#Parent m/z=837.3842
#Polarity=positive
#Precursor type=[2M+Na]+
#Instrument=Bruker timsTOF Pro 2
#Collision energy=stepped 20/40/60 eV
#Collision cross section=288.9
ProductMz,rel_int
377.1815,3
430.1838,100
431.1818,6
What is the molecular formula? C22H25N5O3.
